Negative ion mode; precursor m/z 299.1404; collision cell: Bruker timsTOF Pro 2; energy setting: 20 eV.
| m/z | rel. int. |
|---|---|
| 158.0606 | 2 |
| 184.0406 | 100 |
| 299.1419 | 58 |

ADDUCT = [M-H]-
FORMULA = C17H20N2O3
FRAGMENTS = 184.0406 C11H6NO2-
SMILES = CN(CC1CC(O)C1)C(=O)Cc1cc2ccccc2[nH]c1=O
